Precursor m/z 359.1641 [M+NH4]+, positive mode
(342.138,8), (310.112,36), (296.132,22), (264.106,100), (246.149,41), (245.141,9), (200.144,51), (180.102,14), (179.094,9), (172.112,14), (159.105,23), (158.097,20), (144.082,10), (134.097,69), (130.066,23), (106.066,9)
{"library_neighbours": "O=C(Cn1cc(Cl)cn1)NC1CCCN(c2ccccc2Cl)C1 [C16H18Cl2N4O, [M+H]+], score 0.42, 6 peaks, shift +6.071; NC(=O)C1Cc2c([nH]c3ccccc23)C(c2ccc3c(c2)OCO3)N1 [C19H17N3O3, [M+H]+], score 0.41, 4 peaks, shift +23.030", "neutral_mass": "341.1297", "formula": "C16H23NO5S", "smiles": "COC1(CS(=O)(=O)Nc2ccc(C(C)(C)C(=O)O)cc2)CCC1", "instrument": "Bruker timsTOF Pro 2", "collision_energy": "20/40/60 eV combined", "ccs": "182.7"}
